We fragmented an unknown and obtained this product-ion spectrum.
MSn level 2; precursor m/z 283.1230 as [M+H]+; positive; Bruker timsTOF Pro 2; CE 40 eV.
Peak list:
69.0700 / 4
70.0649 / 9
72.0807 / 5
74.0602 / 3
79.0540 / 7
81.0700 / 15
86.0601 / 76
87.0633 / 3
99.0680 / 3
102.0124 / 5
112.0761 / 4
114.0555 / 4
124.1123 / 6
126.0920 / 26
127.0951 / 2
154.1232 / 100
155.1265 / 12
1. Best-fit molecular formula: C12H18N4O2S
2. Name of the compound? 2-(2-cyclobutylmorpholin-4-yl)-N-(1,3,4-thiadiazol-2-yl)acetamide
3. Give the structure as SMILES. O=C(CN1CCOC(C2CCC2)C1)Nc1nncs1
